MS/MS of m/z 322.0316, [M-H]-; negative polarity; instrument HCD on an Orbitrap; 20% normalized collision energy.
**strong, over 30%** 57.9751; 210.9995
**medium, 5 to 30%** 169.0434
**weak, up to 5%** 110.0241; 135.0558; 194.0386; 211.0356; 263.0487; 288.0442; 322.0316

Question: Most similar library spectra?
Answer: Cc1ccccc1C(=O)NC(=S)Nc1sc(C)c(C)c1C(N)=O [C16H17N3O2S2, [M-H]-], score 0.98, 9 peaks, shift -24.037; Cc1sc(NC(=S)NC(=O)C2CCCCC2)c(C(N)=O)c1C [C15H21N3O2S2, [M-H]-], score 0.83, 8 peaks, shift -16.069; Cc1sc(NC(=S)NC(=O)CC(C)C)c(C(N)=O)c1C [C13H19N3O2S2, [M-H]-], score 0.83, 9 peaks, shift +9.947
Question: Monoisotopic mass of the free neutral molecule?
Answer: 323.0398
Question: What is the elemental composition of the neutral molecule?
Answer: C13H13N3O3S2
Question: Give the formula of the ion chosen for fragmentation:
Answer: C13H12N3O3S2-
Question: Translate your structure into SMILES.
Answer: Cc1sc(NC(=S)NC(=O)c2ccco2)c(C(N)=O)c1C
